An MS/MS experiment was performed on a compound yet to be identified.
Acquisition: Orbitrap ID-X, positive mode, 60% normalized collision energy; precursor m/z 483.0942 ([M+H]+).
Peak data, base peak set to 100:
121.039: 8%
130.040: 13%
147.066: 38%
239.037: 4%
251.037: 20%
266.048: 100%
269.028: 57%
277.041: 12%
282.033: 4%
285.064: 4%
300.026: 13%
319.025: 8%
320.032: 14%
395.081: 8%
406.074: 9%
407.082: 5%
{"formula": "C23H14ClF3N6O", "groups": "benzene ring; pyridine; pyrimidine; trifluoromethyl; aryl chloride", "smiles": "[O-][n+]1cccc(-c2nc3c(Cl)cccc3cc2C(Nc2ncnc3cccnc23)C(F)(F)F)c1", "name": "Seletalisib"}
